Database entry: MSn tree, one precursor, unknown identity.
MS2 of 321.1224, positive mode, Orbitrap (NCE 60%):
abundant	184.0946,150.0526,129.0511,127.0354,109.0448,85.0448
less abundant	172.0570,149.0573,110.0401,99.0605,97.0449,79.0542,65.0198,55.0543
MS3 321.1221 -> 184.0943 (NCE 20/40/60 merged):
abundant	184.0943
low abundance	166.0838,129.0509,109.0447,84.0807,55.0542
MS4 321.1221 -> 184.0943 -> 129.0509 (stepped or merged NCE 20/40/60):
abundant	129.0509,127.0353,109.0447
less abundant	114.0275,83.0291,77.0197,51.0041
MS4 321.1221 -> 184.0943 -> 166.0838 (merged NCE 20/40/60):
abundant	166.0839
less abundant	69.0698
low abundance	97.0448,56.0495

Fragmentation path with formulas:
C14H17F4N2O2+ -(C7H4FNO)-> C7H13F3NO+ -(FH6NO)-> C7H7F2+
C14H17F4N2O2+ -(C7H4FNO)-> C7H13F3NO+ -(H2O)-> C7H11F3N+
Precursor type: [M+H]+
From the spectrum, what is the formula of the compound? C14H16F4N2O2
Tentative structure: O=C(Nc1cccc(F)c1)N1CCC(C(O)C(F)(F)F)CC1
